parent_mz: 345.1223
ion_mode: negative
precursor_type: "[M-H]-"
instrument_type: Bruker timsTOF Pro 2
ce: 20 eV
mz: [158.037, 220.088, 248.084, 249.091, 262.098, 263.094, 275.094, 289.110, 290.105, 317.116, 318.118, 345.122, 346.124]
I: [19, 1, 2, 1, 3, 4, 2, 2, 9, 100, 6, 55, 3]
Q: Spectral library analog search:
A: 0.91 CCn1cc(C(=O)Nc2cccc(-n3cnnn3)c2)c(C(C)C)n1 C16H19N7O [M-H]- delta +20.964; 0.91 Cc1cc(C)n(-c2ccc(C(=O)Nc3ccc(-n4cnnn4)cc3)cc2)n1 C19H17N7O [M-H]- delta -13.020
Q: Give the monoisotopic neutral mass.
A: 346.1291
Q: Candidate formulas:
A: C17H14N8O (+1.5 ppm), C9H15F5N8O (+2.0 ppm), C12H14F4N8 (+5.3 ppm); 79 CHNOPSFCl formulas within 10 ppm
Q: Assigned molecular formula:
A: C17H14N8O
Q: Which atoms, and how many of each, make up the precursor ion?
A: C17H13N8O-
Q: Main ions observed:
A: 263.094 C15H11N4O-
Q: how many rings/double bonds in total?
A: 15
Q: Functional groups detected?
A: amide; benzene ring
Q: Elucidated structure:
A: O=C(Nc1cccc(-n2cnnn2)c1)c1ccc(Cn2cncn2)cc1
Q: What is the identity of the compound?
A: N-[3-(1H-1,2,3,4-tetrazol-1-yl)phenyl]-4-[(1H-1,2,4-triazol-1-yl)methyl]benzamide
